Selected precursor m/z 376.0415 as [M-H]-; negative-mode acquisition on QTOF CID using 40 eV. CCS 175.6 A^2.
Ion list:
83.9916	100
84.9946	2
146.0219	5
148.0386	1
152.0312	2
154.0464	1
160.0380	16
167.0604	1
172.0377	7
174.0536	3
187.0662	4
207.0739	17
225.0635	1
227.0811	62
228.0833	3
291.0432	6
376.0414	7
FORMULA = C14H14F3N3O2S2
SMILES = O=S(=O)(NC1(c2nccs2)CCCC1)c1ccc(C(F)(F)F)nc1
NAME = N-[1-(1,3-thiazol-2-yl)cyclopentyl]-6-(trifluoromethyl)pyridine-3-sulfonamide
